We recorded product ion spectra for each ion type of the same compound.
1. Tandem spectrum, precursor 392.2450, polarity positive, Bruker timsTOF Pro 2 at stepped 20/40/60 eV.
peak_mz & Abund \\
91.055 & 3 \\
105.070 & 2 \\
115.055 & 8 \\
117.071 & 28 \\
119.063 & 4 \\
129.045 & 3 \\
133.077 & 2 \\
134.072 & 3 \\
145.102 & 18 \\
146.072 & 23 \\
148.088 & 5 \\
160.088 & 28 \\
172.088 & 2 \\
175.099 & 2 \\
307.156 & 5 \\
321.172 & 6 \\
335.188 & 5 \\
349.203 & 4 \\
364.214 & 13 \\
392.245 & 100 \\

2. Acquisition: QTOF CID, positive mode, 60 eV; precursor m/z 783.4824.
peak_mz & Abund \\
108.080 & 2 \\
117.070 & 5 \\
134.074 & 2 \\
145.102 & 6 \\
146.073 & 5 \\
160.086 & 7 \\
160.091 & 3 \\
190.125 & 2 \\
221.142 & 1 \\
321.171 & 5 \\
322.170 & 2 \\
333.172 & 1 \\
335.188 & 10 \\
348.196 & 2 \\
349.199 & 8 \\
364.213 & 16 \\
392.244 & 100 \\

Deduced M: 391.2377 from 392.2450 as [M+H]+; 391.2376 from 783.4824 as [2M+H]+.
1. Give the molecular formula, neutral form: C23H29N5O
2. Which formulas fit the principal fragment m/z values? from the [M+H]+ precursor, 364.214 C21H26N5O+; 160.088 C9H10N3+; 146.072 C8H8N3+; 145.102 C11H13+; 117.071 C9H9+
3. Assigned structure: Cc1ccccc1C1(C(=O)N2CC3(CN(C)CC3c3ccnc(N)n3)C2)CCC1
